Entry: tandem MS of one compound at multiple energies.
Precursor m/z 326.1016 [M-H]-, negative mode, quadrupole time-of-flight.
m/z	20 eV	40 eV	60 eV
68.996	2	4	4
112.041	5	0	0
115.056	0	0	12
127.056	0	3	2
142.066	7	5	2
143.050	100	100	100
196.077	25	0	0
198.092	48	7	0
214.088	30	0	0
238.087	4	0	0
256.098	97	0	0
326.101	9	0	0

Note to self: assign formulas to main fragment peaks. 256.098 C15H14NO3-; 214.088 C13H12NO2-; 198.092 C13H12NO-; 196.077 C13H10NO-; 143.050 C10H7O-; 115.056 C9H7-. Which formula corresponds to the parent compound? C16H16F3NO3. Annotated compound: 2-(naphthalen-2-yloxy)-N-(3,3,3-trifluoro-2-hydroxy-2-methylpropyl)acetamide. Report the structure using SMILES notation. c1ccc2cc(OCC(=O)NCC(C)(O)C(F)(F)F)ccc2c1.
